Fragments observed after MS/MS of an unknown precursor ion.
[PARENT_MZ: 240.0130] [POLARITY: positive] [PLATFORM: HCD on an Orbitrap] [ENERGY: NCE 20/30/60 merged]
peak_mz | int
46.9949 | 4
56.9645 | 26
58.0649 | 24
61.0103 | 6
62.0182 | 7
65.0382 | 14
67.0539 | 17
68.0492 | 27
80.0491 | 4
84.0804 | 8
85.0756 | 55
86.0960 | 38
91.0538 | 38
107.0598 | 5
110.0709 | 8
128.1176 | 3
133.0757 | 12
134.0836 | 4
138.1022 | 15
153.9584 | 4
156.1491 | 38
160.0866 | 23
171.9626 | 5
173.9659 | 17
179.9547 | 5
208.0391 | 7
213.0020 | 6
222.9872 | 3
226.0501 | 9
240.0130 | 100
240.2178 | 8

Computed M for [M+H-H2O]+: 240.0130 + 17.0033 = 257.0163
The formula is C9H12BrN3O (-0.3 ppm, RDBE 5).
Observed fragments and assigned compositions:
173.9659 C4H5BrN3+, loss of C5H6
160.0866 C9H10N3+, loss of hydrogen bromide (BrH)
110.0709 C5H8N3+, loss of C4H3Br
84.0804 C5H10N+, loss of C4HBrN2
80.0491 C5H6N+, loss of C4H5BrN2
68.0492 C4H6N+, loss of C5H5BrN2
67.0539 C5H7+, loss of C4H4BrN3
65.0382 C5H5+, loss of C4H6BrN3
58.0649 C3H8N+, loss of C6H3BrN2
So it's OC1(CNc2ncncc2Br)CCC1, which fits C9H12BrN3O.
